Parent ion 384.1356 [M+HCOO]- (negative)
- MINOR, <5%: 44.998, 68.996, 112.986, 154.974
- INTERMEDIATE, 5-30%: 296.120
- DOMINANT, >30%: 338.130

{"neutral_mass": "339.1372", "formula": "C22H17N3O", "precursor_ion": "C23H18N3O3-", "name": "N-(2,3-diphenyl-6-quinoxalinyl)acetamide", "smiles": "c1ccccc1-c1nc2ccc(NC(C)=O)cc2nc1-c1ccccc1", "instrument": "Orbitrap ID-X, MSn scans merged into one pseudo-MS2", "collision_energy": "NCE 15/20/40/60 merged"}
